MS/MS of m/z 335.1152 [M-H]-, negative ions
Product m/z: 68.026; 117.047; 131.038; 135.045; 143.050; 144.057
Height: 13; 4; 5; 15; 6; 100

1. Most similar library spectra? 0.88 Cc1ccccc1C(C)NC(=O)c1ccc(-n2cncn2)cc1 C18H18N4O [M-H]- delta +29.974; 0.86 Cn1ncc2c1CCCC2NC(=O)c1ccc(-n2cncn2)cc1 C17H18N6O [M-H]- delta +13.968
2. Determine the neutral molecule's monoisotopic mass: 336.1222
3. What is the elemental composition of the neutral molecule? C18H16N4O3
4. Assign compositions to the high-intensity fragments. 144.057 C8H6N3-; 135.045 C8H7O2-; 68.026 C2H2N3-
5. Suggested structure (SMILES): COC(=O)c1ccc(CNC(=O)c2ccc(-n3cncn3)cc2)cc1
6. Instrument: Bruker timsTOF Pro 2
7. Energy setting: 40 eV
8. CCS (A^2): 189.9
